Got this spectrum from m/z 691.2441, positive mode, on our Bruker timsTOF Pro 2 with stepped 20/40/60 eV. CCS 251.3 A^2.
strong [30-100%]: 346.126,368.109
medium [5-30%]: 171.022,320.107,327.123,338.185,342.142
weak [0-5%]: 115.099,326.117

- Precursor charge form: [2M+H]+
- Monoisotopic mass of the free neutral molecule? 345.1176
- Based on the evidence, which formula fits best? C19H17F2NO3
- What's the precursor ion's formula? C38H35F4N2O6+
- Rings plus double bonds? 11
- Enter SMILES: c1ccc2c(c1)COC21CCN(C(=O)c2ccccc2OC(F)F)C1
